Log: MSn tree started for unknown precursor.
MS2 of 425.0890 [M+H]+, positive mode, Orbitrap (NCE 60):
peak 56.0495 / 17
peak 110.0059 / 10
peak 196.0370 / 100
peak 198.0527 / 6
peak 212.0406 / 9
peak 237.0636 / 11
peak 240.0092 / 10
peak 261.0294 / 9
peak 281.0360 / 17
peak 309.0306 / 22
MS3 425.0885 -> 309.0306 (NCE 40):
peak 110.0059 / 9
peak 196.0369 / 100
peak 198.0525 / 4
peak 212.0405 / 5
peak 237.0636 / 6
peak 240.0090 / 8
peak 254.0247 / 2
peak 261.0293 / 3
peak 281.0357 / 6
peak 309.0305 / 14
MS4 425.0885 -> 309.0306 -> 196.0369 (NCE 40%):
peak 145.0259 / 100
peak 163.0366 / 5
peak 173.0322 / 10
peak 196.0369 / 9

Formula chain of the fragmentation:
C18H16F3N4O3S+ -(C4H8N2O2)-> C14H8F3N2OS+
1. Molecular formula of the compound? C18H15F3N4O3S
2. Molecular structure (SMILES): Cc1nn(-c2cccc(C(F)(F)F)c2)c2sc(C(=O)NCC3CNC(=O)O3)cc12
